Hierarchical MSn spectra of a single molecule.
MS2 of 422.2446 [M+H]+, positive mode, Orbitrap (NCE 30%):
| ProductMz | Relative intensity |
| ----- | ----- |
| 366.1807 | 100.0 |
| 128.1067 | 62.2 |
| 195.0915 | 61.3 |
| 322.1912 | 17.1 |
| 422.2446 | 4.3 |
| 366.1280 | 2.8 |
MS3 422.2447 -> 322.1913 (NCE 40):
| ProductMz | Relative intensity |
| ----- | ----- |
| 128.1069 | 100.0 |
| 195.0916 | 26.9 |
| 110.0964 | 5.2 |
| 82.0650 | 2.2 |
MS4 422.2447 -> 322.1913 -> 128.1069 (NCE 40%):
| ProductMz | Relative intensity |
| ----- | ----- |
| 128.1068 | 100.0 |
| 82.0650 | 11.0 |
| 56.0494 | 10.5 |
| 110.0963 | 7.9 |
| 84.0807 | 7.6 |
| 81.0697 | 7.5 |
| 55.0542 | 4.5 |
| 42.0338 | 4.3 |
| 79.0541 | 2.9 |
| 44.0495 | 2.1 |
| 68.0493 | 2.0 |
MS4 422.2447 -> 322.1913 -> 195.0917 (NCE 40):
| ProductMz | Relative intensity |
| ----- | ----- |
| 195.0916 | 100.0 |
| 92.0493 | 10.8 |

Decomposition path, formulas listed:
C25H32N3O3+ -(C5H8O2)-> C20H24N3O+ -(C13H10N2)-> C7H14NO+
C25H32N3O3+ -(C5H8O2)-> C20H24N3O+ -(C7H13NO)-> C13H11N2+
1. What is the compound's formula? C25H31N3O3
2. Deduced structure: CC(C)(C)OC(=O)N1CCC(C(CO)n2c(-c3ccccc3)nc3ccccc32)CC1
